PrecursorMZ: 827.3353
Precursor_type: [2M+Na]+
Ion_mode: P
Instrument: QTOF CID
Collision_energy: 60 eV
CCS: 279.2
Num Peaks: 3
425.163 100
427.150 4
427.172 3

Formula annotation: C20H26N4O3S.
